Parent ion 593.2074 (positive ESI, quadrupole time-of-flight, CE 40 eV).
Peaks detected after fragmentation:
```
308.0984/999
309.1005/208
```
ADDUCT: [2M+Na]+
FORMULA: C13H14F3N3O
FRAGMENTS: 308.0984 C13H14F3N3NaO+
RDBE: 7
